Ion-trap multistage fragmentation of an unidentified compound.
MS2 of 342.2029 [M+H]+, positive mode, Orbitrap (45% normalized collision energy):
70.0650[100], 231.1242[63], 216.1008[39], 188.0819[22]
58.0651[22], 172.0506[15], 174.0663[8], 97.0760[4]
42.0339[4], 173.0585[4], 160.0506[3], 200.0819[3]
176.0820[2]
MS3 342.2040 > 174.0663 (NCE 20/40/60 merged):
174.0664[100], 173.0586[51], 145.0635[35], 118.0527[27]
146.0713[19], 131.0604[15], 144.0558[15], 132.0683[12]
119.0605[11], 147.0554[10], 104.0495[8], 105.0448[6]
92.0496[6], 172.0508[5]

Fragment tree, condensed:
C17H24N7O+ -(C8H16N4)-> C9H8N3O+
Formula: C17H23N7O
Smiles: CC(C)c1n[nH]c(CN2CCN(c3cccc4[nH]c(=O)[nH]c34)CC2)n1
